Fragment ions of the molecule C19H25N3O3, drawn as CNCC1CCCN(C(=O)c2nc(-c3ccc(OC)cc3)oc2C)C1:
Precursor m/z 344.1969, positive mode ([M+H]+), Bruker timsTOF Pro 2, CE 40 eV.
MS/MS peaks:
mz | rel_int
---: | ---:
96.0808 | 64
98.0965 | 93
135.0450 | 27
146.0605 | 397
174.0557 | 60
188.0712 | 423
190.0852 | 40
216.0660 | 999
218.0795 | 80
313.1542 | 24
Ion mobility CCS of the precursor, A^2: 189.2
